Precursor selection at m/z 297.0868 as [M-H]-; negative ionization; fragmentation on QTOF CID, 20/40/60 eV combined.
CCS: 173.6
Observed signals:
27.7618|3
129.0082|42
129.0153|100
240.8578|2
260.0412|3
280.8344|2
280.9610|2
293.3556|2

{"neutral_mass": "298.0929", "candidate_formulas": "C11H15ClN6O2 (-1.4 ppm), C14H13F3N2O2 (+3.9 ppm), C11H20ClFN2O2S (+7.6 ppm), C12H21F2O2PS (-9.1 ppm); 48 CHNOPSFCl formulas within 10 ppm", "formula": "C14H13F3N2O2", "smiles": "c1(F)cccc(NCC(O)COc2ccc(F)c(F)c2)n1", "name": "1-(3,4-difluorophenoxy)-3-[(6-fluoropyridin-2-yl)amino]propan-2-ol"}
